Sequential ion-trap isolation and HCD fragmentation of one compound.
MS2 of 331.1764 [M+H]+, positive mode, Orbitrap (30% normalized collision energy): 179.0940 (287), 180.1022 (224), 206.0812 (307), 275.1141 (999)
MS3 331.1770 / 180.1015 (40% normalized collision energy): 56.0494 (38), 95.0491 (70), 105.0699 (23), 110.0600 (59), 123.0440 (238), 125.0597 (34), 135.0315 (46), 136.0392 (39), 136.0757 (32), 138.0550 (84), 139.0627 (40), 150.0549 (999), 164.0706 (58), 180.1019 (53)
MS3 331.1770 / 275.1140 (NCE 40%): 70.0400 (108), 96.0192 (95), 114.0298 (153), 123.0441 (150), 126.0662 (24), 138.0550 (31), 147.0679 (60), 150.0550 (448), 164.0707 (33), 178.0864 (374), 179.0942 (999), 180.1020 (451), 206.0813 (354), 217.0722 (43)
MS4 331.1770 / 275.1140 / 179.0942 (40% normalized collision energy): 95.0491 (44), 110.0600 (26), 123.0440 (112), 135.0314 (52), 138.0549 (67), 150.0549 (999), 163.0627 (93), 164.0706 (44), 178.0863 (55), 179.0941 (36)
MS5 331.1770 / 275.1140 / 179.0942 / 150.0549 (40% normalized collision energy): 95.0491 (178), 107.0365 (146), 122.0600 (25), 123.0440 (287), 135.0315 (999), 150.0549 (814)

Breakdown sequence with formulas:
C17H23N4O3+, minus C7H9N3O gives C10H14NO2+
C17H23N4O3+, minus C4H8 gives C13H15N4O3+, minus C3H2N3O gives C10H13NO2+, minus C2H5 gives C8H8NO2+
FORMULA	C17H22N4O3
SMILES	COc1ccc2c(c1)N(C(=O)c1ncn(C(C)(C)C)n1)CC(C)O2
